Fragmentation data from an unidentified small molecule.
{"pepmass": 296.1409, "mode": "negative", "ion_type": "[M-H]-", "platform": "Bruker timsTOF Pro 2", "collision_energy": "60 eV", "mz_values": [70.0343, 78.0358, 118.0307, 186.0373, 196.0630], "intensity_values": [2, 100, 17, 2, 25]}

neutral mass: 297.1477
precursor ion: C17H18N3O2-
fragments: 118.0307 C7H4NO-; 78.0358 C5H4N-
formula: C17H19N3O2
rdbe: 10
groups: amide; benzene ring; pyridine
smiles: C(=O)(c1ccc(NC(=O)c2ccncc2)cc1)N(CC)CC
